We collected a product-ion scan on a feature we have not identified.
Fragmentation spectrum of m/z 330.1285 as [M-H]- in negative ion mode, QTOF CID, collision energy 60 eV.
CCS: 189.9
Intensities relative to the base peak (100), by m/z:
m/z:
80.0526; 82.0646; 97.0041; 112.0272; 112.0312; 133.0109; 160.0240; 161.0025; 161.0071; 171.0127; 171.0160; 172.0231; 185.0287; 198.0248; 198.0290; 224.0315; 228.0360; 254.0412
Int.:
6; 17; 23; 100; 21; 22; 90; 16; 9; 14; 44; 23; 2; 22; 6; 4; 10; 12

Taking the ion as [M-H]-, the neutral mass is 330.1285 + 1.0073 = 331.1358 Da.
We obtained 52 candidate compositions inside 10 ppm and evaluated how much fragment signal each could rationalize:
C17H21N3O2S +1.0 ppm, 89%
C14H22FN3O3S -2.5 ppm, 89%
C10H18FN9OS +5.7 ppm, 81%
C8H20F2N7O3P +7.4 ppm, 77%
Equal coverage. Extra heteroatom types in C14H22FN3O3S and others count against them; C17H21N3O2S stands (+1.0 ppm, RDBE 9).
Fragment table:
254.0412 C13H8N3OS-, loss of C4H12O
228.0360 C12H8N2OS-, loss of C5H12NO
224.0315 C12H6N3S-, loss of C5H14O2
198.0248 C11H6N2S-, loss of C6H14NO2
172.0231 C10H6NS-, loss of C7H14N2O2
171.0160 C10H5NS-, loss of C7H15N2O2
160.0240 C9H6NS-, loss of C8H14N2O2
112.0272 C4H4N2O2-, loss of C13H16NS
82.0646 C5H8N-, loss of C12H12N2O2S
The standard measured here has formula C17H21N3O2S and structure CNC(=O)C(CC(C)C)NC(=O)c1ccc(-c2cscn2)cc1.
